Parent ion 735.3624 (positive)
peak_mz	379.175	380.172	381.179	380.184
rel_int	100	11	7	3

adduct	[2M+Na]+
formula	C19H24N4O3
instrument	Bruker timsTOF Pro 2
collision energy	20 eV
ccs	265.3
